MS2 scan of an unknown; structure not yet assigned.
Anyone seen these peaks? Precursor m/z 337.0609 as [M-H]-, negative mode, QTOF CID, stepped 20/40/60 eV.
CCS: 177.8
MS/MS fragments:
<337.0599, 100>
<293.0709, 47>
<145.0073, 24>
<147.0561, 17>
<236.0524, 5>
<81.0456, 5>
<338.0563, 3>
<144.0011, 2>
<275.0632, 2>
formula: C13H14N4O5S
smiles: Cn1cnc(S(=O)(=O)Nc2ccc(C(=O)NCC(=O)O)cc2)c1
